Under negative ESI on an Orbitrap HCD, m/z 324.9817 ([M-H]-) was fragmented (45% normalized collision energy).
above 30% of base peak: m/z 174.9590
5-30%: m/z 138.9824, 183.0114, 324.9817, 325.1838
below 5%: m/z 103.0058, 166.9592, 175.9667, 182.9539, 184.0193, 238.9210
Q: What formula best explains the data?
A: C10H12Cl2N2O4S
Q: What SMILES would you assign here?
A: O=S(=O)(Nc1cc(O)c(Cl)cc1Cl)N1CCOCC1
